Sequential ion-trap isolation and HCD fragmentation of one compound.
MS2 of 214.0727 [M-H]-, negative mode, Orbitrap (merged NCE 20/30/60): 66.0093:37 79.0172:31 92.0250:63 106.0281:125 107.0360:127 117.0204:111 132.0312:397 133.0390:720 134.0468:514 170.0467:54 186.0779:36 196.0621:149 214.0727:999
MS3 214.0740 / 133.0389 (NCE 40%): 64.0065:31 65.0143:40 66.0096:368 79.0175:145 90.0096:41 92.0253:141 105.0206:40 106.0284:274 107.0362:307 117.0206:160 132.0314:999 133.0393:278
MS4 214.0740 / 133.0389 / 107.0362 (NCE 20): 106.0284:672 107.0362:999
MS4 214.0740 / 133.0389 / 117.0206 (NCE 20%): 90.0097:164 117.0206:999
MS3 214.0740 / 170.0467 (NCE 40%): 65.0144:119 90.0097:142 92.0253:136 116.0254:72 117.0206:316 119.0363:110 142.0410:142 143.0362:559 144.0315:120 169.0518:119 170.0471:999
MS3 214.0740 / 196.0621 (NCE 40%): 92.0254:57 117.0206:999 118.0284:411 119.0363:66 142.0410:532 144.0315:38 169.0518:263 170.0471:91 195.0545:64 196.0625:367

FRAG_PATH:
C10H8N5O-, minus C5H5O gives C5H3N5-, minus CN gives C4H3N4-
C10H8N5O-, minus C5H5O gives C5H3N5-, minus H2N gives C5HN4-
C10H8N5O-, minus C2H4O gives C8H4N5-
C10H8N5O-, minus H2O gives C10H6N5-
Which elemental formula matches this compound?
C10H9N5O
What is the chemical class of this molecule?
Organoheterocyclic compounds > Imidazopyrimidines > Purines and purine derivatives
Biosynthetic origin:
Alkaloids; Pseudoalkaloids
Which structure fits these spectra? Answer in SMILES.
c1coc(CNc2ncnc3nc[nH]c23)c1
Name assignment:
kinetin
